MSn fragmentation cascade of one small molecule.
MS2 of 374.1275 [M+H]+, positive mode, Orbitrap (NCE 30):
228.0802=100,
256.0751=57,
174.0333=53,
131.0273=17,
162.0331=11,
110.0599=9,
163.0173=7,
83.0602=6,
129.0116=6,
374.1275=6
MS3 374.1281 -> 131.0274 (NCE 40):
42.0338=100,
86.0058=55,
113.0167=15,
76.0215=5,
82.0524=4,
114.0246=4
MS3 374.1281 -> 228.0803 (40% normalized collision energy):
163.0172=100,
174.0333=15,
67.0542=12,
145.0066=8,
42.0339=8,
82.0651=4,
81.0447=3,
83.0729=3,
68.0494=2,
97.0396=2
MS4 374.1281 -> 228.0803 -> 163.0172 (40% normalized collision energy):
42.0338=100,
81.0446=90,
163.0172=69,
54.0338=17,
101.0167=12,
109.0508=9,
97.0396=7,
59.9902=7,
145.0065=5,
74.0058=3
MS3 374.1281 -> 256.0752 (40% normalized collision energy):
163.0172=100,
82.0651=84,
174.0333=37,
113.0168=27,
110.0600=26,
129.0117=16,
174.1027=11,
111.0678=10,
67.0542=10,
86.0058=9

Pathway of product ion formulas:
C17H20N5O3S+ -(C8H6N2O)-> C9H14N3O2S+
C17H20N5O3S+ -(C7H6N2)-> C10H14N3O3S+
formula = C17H19N5O3S
smiles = Cn1cnc(S(=O)(=O)N2CCC(C(=O)Nc3cccc(C#N)c3)CC2)c1
